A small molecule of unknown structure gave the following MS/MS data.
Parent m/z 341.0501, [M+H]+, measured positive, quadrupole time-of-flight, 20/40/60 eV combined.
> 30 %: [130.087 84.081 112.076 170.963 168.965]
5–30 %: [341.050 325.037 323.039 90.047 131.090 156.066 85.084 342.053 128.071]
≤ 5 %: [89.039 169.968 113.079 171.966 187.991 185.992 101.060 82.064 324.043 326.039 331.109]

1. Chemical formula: C14H17BrN2O3
2. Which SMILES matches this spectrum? O=C(O)C1CCCN(C(=O)NCc2ccccc2Br)C1
